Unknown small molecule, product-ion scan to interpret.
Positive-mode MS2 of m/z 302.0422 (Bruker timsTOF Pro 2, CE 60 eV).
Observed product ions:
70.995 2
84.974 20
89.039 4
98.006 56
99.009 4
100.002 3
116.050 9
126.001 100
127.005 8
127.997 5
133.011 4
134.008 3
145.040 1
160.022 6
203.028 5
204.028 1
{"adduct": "[M+H]+", "formula": "C14H11N3OS2", "name": "2-methyl-N-[3-(1,3-thiazol-2-yl)phenyl]-1,3-thiazole-4-carboxamide", "smiles": "Cc1nc(C(=O)Nc2cccc(-c3nccs3)c2)cs1"}
